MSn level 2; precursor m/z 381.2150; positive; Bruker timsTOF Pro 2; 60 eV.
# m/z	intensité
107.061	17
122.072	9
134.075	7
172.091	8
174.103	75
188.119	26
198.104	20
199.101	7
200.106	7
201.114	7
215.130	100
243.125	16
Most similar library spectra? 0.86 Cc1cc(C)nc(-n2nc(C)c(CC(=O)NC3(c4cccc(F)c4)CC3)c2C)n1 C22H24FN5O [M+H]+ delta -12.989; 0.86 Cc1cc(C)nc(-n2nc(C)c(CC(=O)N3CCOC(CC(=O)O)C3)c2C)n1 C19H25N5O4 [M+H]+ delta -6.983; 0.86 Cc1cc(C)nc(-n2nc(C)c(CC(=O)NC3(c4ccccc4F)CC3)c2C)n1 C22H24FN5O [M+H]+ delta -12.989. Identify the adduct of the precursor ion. [M+H]+. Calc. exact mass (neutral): 380.2073. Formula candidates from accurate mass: C19H24N8O (+1.1 ppm), C17H29N6O2P (-3.3 ppm), C18H34ClFN2OS (+3.4 ppm); 52 CHNOPSFCl formulas within 10 ppm. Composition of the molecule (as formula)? C19H24N8O. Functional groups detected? amide; pyrazole; pyrimidine. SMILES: Cc1cc(C)nc(-n2nc(C)c(CC(=O)NC3(c4nnc[nH]4)CCC3)c2C)n1.
